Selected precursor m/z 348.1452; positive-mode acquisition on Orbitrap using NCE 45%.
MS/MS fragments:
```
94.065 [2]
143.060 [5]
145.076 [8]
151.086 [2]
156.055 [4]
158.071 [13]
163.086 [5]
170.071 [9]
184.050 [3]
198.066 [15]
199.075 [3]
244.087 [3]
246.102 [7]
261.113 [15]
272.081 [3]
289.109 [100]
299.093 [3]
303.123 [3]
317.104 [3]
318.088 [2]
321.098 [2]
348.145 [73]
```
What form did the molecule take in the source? [M+H]+. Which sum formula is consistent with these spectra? C19H17N5O2. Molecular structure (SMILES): CNC(=O)c1cccc(N2CC(O)=C(c3nc4ccccc4[nH]3)C2=N)c1.
